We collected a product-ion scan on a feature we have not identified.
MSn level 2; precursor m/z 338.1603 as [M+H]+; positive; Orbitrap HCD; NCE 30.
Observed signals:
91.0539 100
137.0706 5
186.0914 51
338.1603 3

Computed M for [M+H]+: 338.1603 - 1.0073 = 337.1530
My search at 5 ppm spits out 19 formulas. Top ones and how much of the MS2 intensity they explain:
C10H23N7O4S -0.6 ppm, 100%
C18H19N5O2 -2.5 ppm, 100%
C9H21FN9O2P -2.9 ppm, 100%
C11H24N5O5P +4.5 ppm, 100%
Coverage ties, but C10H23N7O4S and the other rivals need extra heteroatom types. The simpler C18H19N5O2 is right (-2.5 ppm; RDBE 12).
Fragments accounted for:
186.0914 C12H12NO+, loss of C6H8N4O
91.0539 C7H7+, loss of C11H13N5O2; benzyl/tropylium
Substructure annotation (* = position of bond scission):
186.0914 *CC1CC(=O)N(Cc2ccccc2)C1
91.0539 *Cc1ccccc1
Result: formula C18H19N5O2, SMILES O=C1CC(Cn2c(C)cn3nncc3c2=O)CN1Cc1ccccc1
